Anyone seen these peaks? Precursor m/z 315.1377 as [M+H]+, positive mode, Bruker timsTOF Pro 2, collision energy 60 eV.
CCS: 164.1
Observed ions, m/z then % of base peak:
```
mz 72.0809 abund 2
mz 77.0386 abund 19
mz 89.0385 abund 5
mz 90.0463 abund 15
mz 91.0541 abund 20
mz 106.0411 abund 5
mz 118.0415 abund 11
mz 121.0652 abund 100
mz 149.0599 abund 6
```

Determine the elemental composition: C14H22N2O4S. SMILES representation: CCN(CC)S(=O)(=O)N(C)Cc1ccc(C(=O)OC)cc1. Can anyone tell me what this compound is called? methyl 4-{[(diethylsulfamoyl)(methyl)amino]methyl}benzoate.
